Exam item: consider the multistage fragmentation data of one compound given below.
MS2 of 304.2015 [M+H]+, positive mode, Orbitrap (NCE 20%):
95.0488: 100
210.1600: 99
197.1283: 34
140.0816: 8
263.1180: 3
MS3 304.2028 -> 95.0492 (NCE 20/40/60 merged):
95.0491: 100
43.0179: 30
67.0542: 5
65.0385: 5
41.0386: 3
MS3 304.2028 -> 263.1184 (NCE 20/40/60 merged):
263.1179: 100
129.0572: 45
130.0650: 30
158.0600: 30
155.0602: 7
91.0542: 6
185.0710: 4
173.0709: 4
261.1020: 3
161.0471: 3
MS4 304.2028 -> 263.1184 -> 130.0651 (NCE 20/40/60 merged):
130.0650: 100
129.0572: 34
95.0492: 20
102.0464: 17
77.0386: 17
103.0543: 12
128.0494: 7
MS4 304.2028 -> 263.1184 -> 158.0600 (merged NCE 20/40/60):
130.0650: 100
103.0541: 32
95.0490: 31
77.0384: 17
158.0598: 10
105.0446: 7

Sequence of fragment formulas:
C17H26N3O2+ -(C11H19N3O)-> C6H7O+
C17H26N3O2+ -(H11NO)-> C17H15N2O+
Which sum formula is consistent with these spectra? C17H25N3O2
Canonical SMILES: CCC(CC)n1nc(C(=O)N(C)Cc2ccc(C)o2)cc1C
